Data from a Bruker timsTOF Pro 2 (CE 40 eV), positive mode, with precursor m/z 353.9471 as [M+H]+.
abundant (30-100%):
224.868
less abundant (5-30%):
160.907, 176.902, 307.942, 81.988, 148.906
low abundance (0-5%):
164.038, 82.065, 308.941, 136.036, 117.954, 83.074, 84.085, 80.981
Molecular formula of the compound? C10H12BrNO4S2. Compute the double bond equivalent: 5. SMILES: CC1CCC(C(=O)O)N1S(=O)(=O)c1sccc1Br.
